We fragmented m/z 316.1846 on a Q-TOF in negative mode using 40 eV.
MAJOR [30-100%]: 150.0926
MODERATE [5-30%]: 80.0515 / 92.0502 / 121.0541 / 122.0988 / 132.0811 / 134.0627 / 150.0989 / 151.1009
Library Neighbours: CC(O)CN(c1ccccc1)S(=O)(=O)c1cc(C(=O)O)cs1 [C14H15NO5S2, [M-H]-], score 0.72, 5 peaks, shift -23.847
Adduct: [M-H]-
Candidate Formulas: C8H25F2N9S (-0.9 ppm), C17H29ClFNO (-0.9 ppm), C15H25F2N3O2 (+1.2 ppm), C18H27N3S (-2.2 ppm), C18H24FN3O (+4.8 ppm); 16 CHNOPSFCl formulas within 10 ppm
Formula: C15H25F2N3O2
Fragments: 150.0989 C6H12F2N2-; 150.0926 C9H12NO-; 92.0502 C6H6N-
Smiles: C1CCN(C(=O)N2CCCC(C(=O)NC(CC)C(F)F)C2)C1
Name: N-(1,1-difluorobutan-2-yl)-1-(pyrrolidine-1-carbonyl)piperidine-3-carboxamide
